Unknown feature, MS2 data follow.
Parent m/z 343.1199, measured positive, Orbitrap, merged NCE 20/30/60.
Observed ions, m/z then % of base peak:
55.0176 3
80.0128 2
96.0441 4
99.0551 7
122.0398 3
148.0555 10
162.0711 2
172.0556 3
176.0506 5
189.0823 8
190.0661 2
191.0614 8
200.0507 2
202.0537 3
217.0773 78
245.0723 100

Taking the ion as [M+H]+, the neutral mass is 343.1199 - 1.0073 = 342.1126 Da.
39 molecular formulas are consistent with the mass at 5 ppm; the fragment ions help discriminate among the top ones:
C17H15FN4O3 -0.6 ppm, 100%
C10H12F2N10O2 +3.9 ppm, 100%
C12H18N6O4S +4.7 ppm, 100%
Both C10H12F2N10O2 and C17H15FN4O3 rationalize the MS/MS pattern to the same extent, and the correct formula is C17H15FN4O3 (-0.6 ppm, RDBE 12).
Going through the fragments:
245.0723 C13H10FN2O2+, loss of C4H6N2O
217.0773 C12H10FN2O+, loss of C5H6N2O2
191.0614 C10H8FN2O+, loss of C7H8N2O2
189.0823 C11H10FN2+, loss of C6H6N2O3
99.0551 C4H7N2O+, loss of C13H9FN2O2
Observed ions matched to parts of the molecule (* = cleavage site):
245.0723 *C(=O)C(C)n1nc(-c2ccc(F)cc2)ccc1=O
217.0773 *C(C)n1nc(-c2ccc(F)cc2)ccc1=O
191.0614 *n1nc(-c2ccc(F)cc2)ccc1=O
99.0551 *Nc1cc(C)no1
Conclusion: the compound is Cc1cc(NC(=O)C(C)n2nc(-c3ccc(F)cc3)ccc2=O)on1, formula C17H15FN4O3.
WARNING: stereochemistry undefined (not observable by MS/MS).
